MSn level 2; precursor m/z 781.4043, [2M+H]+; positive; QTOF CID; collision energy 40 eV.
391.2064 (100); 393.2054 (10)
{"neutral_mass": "390.1977", "formula": "C21H30N2O3S", "rdbe": "8"}
